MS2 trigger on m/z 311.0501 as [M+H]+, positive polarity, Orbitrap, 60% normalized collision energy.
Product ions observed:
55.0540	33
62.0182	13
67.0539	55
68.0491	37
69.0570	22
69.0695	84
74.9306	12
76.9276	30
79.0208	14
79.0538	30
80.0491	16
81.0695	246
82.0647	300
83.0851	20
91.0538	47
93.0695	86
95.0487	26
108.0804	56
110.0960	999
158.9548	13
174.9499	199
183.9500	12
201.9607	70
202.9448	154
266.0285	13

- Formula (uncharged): C12H15BrN4O
- Identify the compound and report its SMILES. O=C(NC12CCCC1NCC2)c1ncc(Br)cn1
